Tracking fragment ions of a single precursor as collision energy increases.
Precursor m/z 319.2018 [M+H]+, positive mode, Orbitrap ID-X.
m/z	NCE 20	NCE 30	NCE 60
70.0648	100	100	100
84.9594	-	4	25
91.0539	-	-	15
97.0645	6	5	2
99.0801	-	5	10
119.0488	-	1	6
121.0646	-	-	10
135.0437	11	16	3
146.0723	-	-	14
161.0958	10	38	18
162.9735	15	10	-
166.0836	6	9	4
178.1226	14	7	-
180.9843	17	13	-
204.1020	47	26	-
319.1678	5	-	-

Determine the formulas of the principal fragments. 204.1020 C12H14NO2+, 178.1226 C11H16NO+, 161.0958 C11H13O+, 146.0723 C10H10O+, 91.0539 C7H7+, 70.0648 C4H8N+. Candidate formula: C18H26N2O3. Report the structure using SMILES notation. c1cc(C2CCCN2C(=O)NCC2CCOCC2)ccc1OC.
